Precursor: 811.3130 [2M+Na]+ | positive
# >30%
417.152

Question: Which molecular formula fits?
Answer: C19H21F3N4O2
Question: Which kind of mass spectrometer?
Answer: Bruker timsTOF Pro 2
Question: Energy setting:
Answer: 60 eV
Question: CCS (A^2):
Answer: 280.1
